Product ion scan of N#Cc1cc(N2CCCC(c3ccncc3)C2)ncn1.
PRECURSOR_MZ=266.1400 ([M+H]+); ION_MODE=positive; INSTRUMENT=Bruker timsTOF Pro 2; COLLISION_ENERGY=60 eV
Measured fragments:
strong (>30%): 120.0815 [C8H10N+] 130.0658 [C9H8N+] 118.0655 [C8H8N+] 117.0580 [C8H7N+] 104.0500 [C7H6N+]
medium (5-30%): 93.0578 [C6H7N+] 91.0547 [C7H7+] 77.0395 [C6H5+] 79.0426 [C5H5N+] 105.0574 [C7H7N+] 106.0657 [C7H8N+] 103.0546 [C8H7+]
